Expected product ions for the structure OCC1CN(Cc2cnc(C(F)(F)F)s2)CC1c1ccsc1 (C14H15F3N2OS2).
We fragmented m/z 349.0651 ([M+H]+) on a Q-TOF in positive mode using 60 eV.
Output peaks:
165.994 100%
149.030 3%
135.026 5%
123.027 3%
122.021 4%
115.997 59%
97.011 8%
91.055 2%
70.996 4%
